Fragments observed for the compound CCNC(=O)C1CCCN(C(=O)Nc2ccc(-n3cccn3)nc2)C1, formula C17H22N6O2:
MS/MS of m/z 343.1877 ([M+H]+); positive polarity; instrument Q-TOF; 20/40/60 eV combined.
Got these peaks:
84.0809=9 112.0761=5 117.0577=12 119.0246=10 133.0402=5 157.1340=35 158.0483=6 159.0559=3 160.0508=4 183.1134=10 187.0621=100 343.1882=7
